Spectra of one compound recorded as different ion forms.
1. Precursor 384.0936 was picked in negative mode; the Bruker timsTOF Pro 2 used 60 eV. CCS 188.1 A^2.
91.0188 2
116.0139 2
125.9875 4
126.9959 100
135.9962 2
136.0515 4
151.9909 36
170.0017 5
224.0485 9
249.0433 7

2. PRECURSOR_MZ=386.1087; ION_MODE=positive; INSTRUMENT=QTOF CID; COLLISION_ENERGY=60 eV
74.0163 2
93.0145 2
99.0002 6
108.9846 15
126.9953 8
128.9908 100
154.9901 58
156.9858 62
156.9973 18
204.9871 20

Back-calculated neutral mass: 385.1009 from 384.0936 as [M-H]-, 385.1014 from 386.1087 as [M+H]+.
formula	C17H18ClF2N3O3
fragments	from the [M+H]+ precursor, 204.9871 C8H4ClF2O2+
smiles	CC(C)C(NC(=O)c1cc(Cl)ccc1OC(F)F)c1nc(C2CC2)no1
